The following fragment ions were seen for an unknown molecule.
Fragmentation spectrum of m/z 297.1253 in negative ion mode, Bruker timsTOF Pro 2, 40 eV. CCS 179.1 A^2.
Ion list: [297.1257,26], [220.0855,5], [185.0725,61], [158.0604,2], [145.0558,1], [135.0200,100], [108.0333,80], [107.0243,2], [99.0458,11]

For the [M-H]- case the neutral comes to 297.1253 + 1.0073 = 298.1326 Da.
32 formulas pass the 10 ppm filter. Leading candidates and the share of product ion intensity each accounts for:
C10H18N8OS +0.5 ppm, 96%
C17H18N2O3 +2.8 ppm, 100%
C11H19N6O2P +6.3 ppm, 100%
C10H15FN8O2 +8.0 ppm, 100%
Rather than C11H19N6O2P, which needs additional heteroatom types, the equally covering C17H18N2O3 is selected (+2.8 ppm, RDBE 10).
Subformula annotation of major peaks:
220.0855 C11H12N2O3-, loss of C6H5
185.0725 C11H9N2O-, loss of C6H8O2
135.0200 C6H3N2O2-, loss of C11H14O
108.0333 C5H4N2O-, loss of C12H13O2
99.0458 C5H7O2-, loss of C12H10N2O
Bond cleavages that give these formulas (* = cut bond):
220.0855 *Oc1ccc(NC(=O)C2CCCOC2)cn1
185.0725 *Nc1ccc(Oc2ccccc2)nc1
135.0200 *Oc1ccc(NC(*)=O)cn1
108.0333 *Nc1ccc(O*)nc1
The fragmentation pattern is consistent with O=C(Nc1ccc(Oc2ccccc2)nc1)C1CCCOC1, formula C17H18N2O3.
